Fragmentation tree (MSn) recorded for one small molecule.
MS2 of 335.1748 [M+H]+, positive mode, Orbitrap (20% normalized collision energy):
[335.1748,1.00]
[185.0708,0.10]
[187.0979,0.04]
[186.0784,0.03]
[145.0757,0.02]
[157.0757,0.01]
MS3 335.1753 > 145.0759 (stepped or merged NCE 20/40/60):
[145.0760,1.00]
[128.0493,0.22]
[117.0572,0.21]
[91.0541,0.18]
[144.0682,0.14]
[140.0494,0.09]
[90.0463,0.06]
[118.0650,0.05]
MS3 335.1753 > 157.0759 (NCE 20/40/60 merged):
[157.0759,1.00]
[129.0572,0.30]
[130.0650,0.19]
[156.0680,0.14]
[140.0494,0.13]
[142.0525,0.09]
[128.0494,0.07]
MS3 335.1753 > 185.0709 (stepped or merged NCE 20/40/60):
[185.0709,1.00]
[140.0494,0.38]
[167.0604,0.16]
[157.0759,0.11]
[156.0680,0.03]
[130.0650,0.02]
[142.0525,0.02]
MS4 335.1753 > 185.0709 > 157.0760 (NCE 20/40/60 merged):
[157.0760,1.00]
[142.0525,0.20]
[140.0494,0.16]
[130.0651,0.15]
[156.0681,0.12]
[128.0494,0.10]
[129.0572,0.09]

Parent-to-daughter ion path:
C21H23N2O2+ -(C12H14O2)-> C9H9N2+
C21H23N2O2+ -(C11H14O2)-> C10H9N2+
C21H23N2O2+ -(C10H14O)-> C11H9N2O+ -(CO)-> C10H9N2+
1. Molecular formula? C21H22N2O2
2. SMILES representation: Cc1ccc(C(C)C)c(OCC(=O)Nc2cccc3ncccc23)c1
